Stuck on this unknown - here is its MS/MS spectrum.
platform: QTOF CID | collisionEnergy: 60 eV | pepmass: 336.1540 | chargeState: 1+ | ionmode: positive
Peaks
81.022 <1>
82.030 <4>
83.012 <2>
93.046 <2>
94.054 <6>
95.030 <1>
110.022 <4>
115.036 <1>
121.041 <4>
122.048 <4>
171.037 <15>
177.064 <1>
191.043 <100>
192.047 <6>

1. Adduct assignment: [M+H]+
2. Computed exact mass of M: 335.1457
3. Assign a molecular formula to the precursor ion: C14H21F3N3O3+
4. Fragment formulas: 191.043 C7H6F3N2O+; 122.048 C6H6N2O+
5. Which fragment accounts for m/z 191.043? C7H6F3N2O+
6. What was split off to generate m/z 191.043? C7H15NO2
7. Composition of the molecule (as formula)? C14H20F3N3O3
8. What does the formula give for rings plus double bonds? 5
9. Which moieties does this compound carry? amide; methoxy; pyrrolidine; pyrazole; trifluoromethyl
10. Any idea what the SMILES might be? COCC1CC(OC)CN1C(=O)c1cn(CC(F)(F)F)nc1C
